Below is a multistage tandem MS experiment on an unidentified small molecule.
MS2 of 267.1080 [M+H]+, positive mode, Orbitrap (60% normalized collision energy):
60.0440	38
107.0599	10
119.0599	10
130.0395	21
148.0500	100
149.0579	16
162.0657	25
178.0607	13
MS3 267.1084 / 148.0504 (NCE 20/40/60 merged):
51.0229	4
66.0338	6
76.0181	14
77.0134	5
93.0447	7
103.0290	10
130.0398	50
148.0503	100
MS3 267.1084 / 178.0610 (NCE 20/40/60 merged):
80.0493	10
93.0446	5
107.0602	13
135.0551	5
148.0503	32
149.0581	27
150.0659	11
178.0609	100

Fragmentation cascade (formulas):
C11H15N4O4+, minus C4H9NO3 gives C7H6N3O+
C11H15N4O4+, minus C3H7NO2 gives C8H8N3O2+
What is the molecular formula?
C11H14N4O4
Structure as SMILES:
O=c1nc[nH]c2c(C3NC(CO)C(O)C3O)c[nH]c12
Assigned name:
Forodesine
